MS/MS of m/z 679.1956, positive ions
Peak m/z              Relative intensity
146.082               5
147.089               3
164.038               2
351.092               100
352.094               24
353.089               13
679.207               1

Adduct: [2M+Na]+
Formula: C13H20N4O2S2
Instrument: Bruker timsTOF Pro 2
Collision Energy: stepped 20/40/60 eV
Ccs: 261.4
